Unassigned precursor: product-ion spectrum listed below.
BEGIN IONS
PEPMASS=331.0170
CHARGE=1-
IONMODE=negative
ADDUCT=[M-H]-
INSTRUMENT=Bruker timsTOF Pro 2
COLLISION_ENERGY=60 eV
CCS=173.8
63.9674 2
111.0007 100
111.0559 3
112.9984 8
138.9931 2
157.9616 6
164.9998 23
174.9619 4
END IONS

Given [M-H]-, one obtains M = 331.0170 + 1.0073 = 332.0243 Da.
Mass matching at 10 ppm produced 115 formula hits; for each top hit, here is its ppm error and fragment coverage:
C7H8ClF3N6O4 -1.5 ppm, 99%
C10H12N4O5S2 -1.9 ppm, 99%
C12H13ClN2O5S +2.7 ppm, 99%
C11H13N2O6PS +3.3 ppm, 99%
Candidates C12H13ClN2O5S and C10H12N4O5S2 share identical fragment coverage; final call C12H13ClN2O5S (+2.7 ppm, RDBE 7).
Major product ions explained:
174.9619 C6H4ClO2S-, loss of C6H8N2O3
157.9616 C6H3ClOS-, loss of C6H9N2O4
111.0007 C6H4Cl-, loss of C6H8N2O5S
Cleaved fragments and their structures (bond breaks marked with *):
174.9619 *c1ccc(S(*)(=O)=O)c(Cl)c1
111.0007 *c1ccc(*)c(Cl)c1
These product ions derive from CC1C(=O)N(C)CN1S(=O)(=O)c1ccc(C(=O)O)cc1Cl, molecular formula C12H13ClN2O5S.
The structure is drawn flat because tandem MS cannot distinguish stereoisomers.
